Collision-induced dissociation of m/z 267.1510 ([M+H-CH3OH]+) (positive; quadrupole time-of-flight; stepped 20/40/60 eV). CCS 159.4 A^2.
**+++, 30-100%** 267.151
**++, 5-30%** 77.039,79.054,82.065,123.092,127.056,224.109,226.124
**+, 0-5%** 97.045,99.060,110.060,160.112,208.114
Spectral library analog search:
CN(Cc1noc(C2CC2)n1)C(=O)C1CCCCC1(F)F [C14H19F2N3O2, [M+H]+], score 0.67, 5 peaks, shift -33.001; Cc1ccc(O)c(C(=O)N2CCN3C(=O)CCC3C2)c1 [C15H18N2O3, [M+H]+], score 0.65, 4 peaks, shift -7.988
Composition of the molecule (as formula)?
C15H23FN2O3
Precursor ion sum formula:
C14H20FN2O2+
Total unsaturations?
5
Which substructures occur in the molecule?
amide; methoxy; pyrrolidine
Which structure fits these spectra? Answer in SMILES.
CNC(=O)C1(COC)CCCN1C(=O)C(F)=C1CCCC1
